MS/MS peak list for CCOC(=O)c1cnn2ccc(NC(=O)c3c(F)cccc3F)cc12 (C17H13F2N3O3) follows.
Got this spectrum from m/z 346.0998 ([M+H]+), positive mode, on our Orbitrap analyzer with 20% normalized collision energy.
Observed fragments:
346.0991   100, 300.0576   27, 318.0681   17, 141.0147   2
